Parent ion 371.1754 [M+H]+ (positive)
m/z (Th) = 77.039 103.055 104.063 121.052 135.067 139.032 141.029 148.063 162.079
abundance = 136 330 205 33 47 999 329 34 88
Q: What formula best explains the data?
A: C19H23ClN6
Q: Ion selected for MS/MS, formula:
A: C19H24ClN6+
Q: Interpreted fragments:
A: 148.063 C6H6N5+, 139.032 C8H8Cl+, 104.063 C8H8+, 103.055 C8H7+, 77.039 C6H5+
Q: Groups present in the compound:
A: secondary amine, benzene ring, piperidine, aryl chloride
Q: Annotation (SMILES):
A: Cc1ccc(CNCC2CCCN(c3nccn4cnnc34)C2)c(Cl)c1
Q: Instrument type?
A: Bruker timsTOF Pro 2
Q: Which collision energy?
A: 60 eV
Q: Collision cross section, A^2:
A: 187.5
